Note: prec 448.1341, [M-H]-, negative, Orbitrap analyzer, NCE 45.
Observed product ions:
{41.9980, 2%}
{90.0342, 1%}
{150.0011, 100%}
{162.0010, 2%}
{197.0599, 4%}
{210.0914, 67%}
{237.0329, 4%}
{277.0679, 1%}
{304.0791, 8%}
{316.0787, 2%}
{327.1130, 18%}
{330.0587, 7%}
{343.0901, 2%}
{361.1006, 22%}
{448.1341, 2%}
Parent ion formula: C24H22N3O4S-. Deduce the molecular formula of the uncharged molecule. C24H23N3O4S. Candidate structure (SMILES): CNC(=O)c1c(NC(=O)c2ccc(-c3ccccc3)cc2)sc2c1CCN(C(=O)OC)C2.
